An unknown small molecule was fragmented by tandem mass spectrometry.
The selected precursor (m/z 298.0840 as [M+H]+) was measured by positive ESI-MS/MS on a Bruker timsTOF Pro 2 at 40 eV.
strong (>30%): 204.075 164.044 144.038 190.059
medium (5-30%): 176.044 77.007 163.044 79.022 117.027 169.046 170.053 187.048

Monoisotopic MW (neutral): 297.0759
Elemental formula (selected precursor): C10H15F3N3O2S+
The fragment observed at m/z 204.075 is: C8H9F3N3+
Identify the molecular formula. C10H14F3N3O2S
Present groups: aniline nitrogen, pyrimidine, trifluoromethyl
Assigned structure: CCS(=O)(=O)CC(C)Nc1nccc(C(F)(F)F)n1
